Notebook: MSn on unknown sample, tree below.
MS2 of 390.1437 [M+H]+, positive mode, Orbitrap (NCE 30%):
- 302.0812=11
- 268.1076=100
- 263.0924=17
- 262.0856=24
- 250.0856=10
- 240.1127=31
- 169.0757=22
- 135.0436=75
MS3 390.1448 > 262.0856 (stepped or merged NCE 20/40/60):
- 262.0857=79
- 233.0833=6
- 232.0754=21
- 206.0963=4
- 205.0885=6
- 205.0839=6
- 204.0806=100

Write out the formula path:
C22H20N3O4+ -(C5H8N2O2)-> C17H12NO2+
Assigned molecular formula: C22H19N3O4. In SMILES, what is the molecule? CN1CC(=O)N2C(Cc3c([nH]c4ccccc34)C2c2ccc3c(c2)OCO3)C1=O. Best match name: Tadalafil.
